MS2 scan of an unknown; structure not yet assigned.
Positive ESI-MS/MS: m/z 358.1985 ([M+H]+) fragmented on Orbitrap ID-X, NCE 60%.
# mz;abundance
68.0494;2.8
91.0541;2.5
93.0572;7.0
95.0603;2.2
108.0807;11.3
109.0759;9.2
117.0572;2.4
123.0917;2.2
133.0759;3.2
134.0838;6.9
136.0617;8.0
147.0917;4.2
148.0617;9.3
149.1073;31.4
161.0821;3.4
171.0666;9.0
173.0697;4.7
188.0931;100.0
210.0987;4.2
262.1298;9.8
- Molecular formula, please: C17H23N7O2
- Give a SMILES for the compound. Cc1n[nH]c(C)c1C1CCCN1c1ncnc2c1ncn2C(CO)CO
